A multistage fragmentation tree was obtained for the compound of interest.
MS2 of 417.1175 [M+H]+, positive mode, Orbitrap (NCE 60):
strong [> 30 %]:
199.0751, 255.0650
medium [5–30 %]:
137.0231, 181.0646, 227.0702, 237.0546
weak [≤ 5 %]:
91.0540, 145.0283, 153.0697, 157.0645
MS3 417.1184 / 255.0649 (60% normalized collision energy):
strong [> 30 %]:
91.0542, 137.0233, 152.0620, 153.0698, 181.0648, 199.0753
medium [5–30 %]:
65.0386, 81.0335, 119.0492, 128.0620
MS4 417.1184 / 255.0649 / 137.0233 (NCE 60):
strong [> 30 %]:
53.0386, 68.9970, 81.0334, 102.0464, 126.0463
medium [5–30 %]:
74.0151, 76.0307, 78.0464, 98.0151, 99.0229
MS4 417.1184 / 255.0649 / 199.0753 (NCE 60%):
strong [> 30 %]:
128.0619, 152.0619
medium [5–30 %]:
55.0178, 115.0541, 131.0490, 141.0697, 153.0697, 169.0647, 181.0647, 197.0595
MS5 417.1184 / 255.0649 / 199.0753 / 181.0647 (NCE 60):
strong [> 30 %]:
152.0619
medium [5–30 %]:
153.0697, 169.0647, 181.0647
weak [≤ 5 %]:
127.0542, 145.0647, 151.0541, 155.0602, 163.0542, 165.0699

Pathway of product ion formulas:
C21H21O9+, minus C6H10O5 gives C15H11O4+, minus C2O2 gives C13H11O2+, minus H2O gives C13H9O+
- What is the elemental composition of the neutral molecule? C21H20O9
- Assign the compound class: Isoflavonoid O-glycosides
- Identified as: Daidzin
- Write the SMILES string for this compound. O=c1c(-c2ccc(O)cc2)coc2cc(OC3OC(CO)C(O)C(O)C3O)ccc12
- Occurrence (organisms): Glycine max, Pueraria montana, Trifolium pratense and 26 more
